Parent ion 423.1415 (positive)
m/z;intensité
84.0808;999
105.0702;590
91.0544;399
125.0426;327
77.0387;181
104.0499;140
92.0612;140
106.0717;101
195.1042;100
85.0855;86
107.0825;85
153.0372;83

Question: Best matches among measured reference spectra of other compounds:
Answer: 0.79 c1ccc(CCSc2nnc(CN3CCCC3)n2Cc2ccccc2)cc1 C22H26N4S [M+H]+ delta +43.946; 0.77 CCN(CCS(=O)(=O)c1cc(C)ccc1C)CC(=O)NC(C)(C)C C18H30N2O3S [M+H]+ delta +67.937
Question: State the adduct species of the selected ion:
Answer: [M+H]+
Question: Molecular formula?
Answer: C20H26N2O4S2
Question: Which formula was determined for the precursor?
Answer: C20H27N2O4S2+
Question: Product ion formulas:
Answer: 105.0702 C8H9+; 91.0544 C7H7+; 84.0808 C5H10N+
Question: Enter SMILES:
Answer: Cc1ccc(S(=O)(=O)Nc2cc(S(=O)(=O)N3CCCCC3)ccc2C)c(C)c1
Question: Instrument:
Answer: Bruker timsTOF Pro 2
Question: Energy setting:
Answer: 60 eV
Question: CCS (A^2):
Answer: 195.0
